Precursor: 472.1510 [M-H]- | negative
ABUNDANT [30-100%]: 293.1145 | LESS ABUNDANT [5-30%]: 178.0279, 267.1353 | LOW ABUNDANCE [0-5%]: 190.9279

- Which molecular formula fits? C22H19F4N7O
- Identify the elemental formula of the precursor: C22H18F4N7O-
- What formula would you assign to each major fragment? 267.1353 C14H15N6-
- Give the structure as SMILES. CC(C)n1nc(-c2ccc(NC(=O)Nc3cc(C(F)(F)F)ccc3F)cc2)c2c(N)ncnc21
- Known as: AD80
- MS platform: Orbitrap ID-X
- Which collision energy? 20% (normalized)
